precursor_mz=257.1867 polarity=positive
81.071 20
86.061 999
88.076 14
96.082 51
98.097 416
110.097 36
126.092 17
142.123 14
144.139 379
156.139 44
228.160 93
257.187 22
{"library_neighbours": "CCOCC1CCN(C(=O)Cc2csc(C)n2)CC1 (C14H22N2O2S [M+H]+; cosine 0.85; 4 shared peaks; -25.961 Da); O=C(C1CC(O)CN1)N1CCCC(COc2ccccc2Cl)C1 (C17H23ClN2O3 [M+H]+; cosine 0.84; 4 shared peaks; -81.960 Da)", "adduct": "[M+H]+", "formula": "C13H24N2O3", "fragments": "228.160 C12H22NO3+, 144.139 C8H18NO+, 98.097 C6H12N+, 96.082 C6H10N+, 86.061 C4H8NO+", "groups": "amide; secondary amine; piperidine; morpholine", "smiles": "C1NCCOC1C(=O)N1CCCC(COCC)C1", "name": "2-[3-(ethoxymethyl)piperidine-1-carbonyl]morpholine", "instrument": "Bruker timsTOF Pro 2", "collision_energy": "40 eV", "ccs": "161.8"}
